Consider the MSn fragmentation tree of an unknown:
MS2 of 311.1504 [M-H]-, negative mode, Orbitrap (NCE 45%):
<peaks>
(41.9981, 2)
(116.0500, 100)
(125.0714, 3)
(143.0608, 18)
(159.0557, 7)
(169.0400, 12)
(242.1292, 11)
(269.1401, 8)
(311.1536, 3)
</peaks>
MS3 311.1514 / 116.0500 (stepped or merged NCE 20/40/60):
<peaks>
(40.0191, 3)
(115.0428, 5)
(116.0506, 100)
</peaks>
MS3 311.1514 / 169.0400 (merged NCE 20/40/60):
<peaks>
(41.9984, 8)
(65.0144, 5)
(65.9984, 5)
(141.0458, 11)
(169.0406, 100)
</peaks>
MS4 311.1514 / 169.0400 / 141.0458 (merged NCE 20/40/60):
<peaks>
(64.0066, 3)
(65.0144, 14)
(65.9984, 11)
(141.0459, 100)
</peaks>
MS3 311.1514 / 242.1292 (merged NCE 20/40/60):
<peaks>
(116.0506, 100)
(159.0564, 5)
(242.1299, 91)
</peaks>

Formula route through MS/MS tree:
C17H19N4O2-, minus C9H13N3O2 gives C8H6N-
C17H19N4O2-, minus C7H14N2O gives C10H5N2O-, minus CO gives C9H5N2-
C17H19N4O2-, minus C3H3NO gives C14H16N3O-
formula: C17H20N4O2
smiles: CC(=O)N1CCC(NC(=O)c2ccccc2-c2cn[nH]c2)CC1
